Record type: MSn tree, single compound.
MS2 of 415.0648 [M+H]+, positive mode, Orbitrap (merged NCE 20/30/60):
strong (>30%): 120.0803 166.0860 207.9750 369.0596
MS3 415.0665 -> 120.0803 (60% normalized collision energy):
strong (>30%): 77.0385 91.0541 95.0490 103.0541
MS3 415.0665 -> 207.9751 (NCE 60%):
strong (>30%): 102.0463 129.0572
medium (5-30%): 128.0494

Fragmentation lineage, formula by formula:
C20H20BrN2O3+ -(C12H10BrNO3)-> C8H10N+
C20H20BrN2O3+ -(C11H13NO3)-> C9H7BrN+
FORMULA: C20H19BrN2O3
SMILES: O=C(CCn1ccc2cc(Br)ccc21)NC(Cc1ccccc1)C(=O)O
